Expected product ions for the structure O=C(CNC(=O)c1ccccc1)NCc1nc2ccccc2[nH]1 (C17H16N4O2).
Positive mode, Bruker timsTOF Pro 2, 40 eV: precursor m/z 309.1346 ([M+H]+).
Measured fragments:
77.039 29 C6H5+
91.055 59
96.081 4
105.034 100 C7H5O+
119.062 2 C7H7N2+
128.108 7
131.061 78 C8H7N2+
138.129 13
139.022 7
148.087 3 C8H10N3+
161.072 3 C9H9N2O+
CCS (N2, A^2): 171.9
